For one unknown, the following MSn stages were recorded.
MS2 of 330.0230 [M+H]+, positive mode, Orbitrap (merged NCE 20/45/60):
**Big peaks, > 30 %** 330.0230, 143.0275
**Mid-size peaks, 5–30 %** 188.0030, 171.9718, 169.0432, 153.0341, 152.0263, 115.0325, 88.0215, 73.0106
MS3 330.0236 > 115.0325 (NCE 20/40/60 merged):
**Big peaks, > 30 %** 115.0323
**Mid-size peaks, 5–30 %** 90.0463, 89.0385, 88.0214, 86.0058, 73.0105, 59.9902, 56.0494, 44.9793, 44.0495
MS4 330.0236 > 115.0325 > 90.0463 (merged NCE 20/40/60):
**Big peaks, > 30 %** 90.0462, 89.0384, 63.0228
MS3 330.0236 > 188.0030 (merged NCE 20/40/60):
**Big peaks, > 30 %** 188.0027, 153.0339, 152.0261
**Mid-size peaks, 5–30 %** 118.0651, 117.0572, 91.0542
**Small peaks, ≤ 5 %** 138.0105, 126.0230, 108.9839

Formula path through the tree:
C13H14Cl2N3OS+ -(C9H7Cl2NO)-> C4H7N2S+
C13H14Cl2N3OS+ -(C5H6N2OS)-> C8H8Cl2N+
Elemental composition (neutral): C13H13Cl2N3OS. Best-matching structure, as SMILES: O=C1CSC(N2CCN(c3ccc(Cl)c(Cl)c3)CC2)=N1. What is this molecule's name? 2-[4-(3,4-dichlorophenyl)-1-piperazinyl]-1,3-thiazol-4(5H)-one.
